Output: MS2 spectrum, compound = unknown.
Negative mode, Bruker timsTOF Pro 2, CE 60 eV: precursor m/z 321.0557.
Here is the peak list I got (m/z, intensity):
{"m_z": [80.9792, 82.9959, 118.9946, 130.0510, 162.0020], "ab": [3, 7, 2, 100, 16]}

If [M-H]- is correct, the neutral compound is 321.0557 + 1.0073 = 322.0630 Da.
Accurate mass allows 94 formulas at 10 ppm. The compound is C14H14N2O5S (+2.0 ppm, 9 rings plus double bonds).
How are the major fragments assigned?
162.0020 C8H4NOS-, loss of C6H9NO4
130.0510 C5H8NO3-, loss of C9H5NO2S
82.9959 C4H3S-, loss of C10H10N2O5
Cleaved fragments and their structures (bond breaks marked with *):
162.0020 *Cc1coc(-c2cccs2)n1
130.0510 *N1CCOCC1C(=O)O
82.9959 *c1cccs1
Pretty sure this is O=C(O)C1COCCN1C(=O)Cc1coc(-c2cccs2)n1 - formula checks out as C14H14N2O5S.
